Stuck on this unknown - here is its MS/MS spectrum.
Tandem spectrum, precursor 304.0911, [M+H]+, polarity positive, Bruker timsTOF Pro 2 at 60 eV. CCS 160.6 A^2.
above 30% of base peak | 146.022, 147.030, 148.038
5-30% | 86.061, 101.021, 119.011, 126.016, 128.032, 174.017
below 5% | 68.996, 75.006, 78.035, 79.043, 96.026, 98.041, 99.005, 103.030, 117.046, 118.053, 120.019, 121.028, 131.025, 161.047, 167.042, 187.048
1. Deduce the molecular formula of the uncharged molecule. C12H12F3N3O3
2. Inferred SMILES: FC(F)(F)c1cnccc1C(=O)N1CCOC(C(N)=O)C1
